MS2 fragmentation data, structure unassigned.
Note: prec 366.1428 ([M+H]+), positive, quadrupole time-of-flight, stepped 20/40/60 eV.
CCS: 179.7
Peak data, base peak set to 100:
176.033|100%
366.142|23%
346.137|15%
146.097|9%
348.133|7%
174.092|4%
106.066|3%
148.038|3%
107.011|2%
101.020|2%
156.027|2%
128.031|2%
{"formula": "C18H18F3N3O2", "smiles": "Cn1cc(C(=O)NC2CCCN(c3ccccc3)C2=O)c(C(F)(F)F)c1"}
